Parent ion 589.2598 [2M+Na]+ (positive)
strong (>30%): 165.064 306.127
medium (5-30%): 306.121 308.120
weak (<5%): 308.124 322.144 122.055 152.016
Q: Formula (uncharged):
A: C13H21N3O2S
Q: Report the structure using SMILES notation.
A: Cc1ccc(CN(C)C(=O)NCCC(=O)N(C)C)s1
Q: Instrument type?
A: Bruker timsTOF Pro 2
Q: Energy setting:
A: 60 eV
Q: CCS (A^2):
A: 237.4
